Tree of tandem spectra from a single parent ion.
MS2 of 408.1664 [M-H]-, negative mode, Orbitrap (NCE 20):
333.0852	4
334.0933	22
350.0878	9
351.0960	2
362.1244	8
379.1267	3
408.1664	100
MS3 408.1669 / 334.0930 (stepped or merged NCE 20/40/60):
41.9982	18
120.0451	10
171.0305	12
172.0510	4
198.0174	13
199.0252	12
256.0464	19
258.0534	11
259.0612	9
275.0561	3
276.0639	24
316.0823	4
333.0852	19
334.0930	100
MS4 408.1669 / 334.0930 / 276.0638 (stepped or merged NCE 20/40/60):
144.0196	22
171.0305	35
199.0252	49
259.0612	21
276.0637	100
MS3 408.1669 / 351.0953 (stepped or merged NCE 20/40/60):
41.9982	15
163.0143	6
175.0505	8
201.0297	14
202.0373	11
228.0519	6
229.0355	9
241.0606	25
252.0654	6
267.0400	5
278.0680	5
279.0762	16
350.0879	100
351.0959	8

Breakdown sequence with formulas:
C21H22N5O4-, minus C4H10O gives C17H12N5O3-
C21H22N5O4-, minus C4H9 gives C17H13N5O4-
{"formula": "C21H23N5O4", "smiles": "CCOc1cc(Nc2nc(=O)[nH]nc2C)c(OCC)cc1NC(=O)c1ccccc1"}
